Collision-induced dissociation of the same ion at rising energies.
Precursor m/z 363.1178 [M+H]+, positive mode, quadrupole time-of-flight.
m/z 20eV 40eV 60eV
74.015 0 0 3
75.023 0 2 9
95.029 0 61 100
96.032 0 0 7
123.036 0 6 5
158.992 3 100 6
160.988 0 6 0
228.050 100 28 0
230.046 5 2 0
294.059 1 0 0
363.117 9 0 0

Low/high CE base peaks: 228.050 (C10H11FNO2S+) / 95.029 (C6H4F+).
Identify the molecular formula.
C18H19FN2O3S
Which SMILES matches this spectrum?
S(=O)(=O)(c1ccc(F)cc1)N1CCCC1C(=O)N(C)c1ccccc1
